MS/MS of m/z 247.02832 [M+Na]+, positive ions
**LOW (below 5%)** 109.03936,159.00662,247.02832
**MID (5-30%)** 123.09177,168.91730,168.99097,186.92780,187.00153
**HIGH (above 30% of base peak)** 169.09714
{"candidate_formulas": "C13H5FN2O (+2.3 ppm), C10H6F2N2O2 (-2.8 ppm), C6H13N2O3PS (+2.9 ppm); 7 CHNOPSFCl formulas within 5 ppm", "formula": "C10H6F2N2O2", "rdbe": "8", "instrument": "Orbitrap ID-X", "collision_energy": "20% (normalized)"}
